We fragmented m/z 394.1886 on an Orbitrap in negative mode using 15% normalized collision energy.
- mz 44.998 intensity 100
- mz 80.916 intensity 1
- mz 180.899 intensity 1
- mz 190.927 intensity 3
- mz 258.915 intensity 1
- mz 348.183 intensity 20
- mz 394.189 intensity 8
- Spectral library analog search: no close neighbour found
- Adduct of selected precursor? [M+HCOO]-
- Formulas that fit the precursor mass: C20H23N5O (+0.4 ppm), C12H25ClFN9 (-0.4 ppm), C20H31NS2 (+1.7 ppm); 15 CHNOPSFCl formulas within 5 ppm
- Provide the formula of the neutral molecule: C20H23N5O
- Parent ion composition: C21H24N5O3-
- How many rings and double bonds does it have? 12
- Which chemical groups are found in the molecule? urea, benzene ring, pyridine, pyrazole
- Putative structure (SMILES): Cn1nc(-c2cccnc2)cc1CNC(=O)NCCCc1ccccc1
